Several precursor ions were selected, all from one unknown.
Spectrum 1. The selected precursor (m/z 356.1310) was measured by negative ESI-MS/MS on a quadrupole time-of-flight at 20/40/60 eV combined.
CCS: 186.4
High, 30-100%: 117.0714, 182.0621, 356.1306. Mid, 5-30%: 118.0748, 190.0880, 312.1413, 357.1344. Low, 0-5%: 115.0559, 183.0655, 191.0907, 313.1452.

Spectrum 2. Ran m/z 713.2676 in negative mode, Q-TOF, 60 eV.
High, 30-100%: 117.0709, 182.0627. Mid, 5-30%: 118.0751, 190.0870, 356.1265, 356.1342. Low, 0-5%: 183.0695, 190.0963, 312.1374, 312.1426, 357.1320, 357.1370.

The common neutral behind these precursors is 357.1383 from 356.1310 as [M-H]-, 357.1374 from 713.2676 as [2M-H]-.
What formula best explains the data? C20H20FNO4. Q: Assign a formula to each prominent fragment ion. from the [2M-H]- precursor, 190.0870 C11H12NO2-; 182.0627 C9H9FNO2-; 117.0709 C9H9-. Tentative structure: COC(C(=O)N1CC(C(=O)O)C(c2ccccc2)C1)c1ccc(F)cc1.
